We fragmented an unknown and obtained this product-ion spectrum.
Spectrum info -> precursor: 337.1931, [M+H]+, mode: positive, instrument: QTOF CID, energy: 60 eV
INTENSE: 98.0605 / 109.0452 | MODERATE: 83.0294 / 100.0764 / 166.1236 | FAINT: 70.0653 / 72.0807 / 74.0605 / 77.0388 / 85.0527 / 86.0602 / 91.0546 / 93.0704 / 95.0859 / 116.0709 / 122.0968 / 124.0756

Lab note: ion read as [M+H]+, so M = 337.1931 - 1.0073 = 336.1858 Da.
Q: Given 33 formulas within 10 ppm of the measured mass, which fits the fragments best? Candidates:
C11H25FN8OS +0.6 ppm, 100%
C18H25FN2O3 +2.7 ppm, 100%
C11H22F2N8O2 +7.3 ppm, 100%
C13H23F3N6O -8.1 ppm, 100%
Candidates C18H25FN2O3 and C11H22F2N8O2 explain the spectrum equally; C18H25FN2O3 is correct (+2.7 ppm, RDBE 7).
The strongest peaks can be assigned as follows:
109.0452 C7H6F+, loss of C11H20N2O3; fluorobenzyl
100.0764 C5H10NO+, loss of C13H16FNO2; methylene-morpholinium
98.0605 C5H8NO+, loss of C13H18FNO2
91.0546 C7H7+, loss of C11H19FN2O3; benzyl/tropylium
77.0388 C6H5+, loss of C12H21FN2O3; phenyl
Each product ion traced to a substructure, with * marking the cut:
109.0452 *Cc1ccc(F)cc1
100.0764 *CN1CCOCC1*
98.0605 *CN1CCOCC1*
91.0546 *Cc1ccc(*)cc1
Identified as O=C(CN1CCOCC1C1CCCC1O)NCc1ccc(F)cc1 (molecular formula C18H25FN2O3).
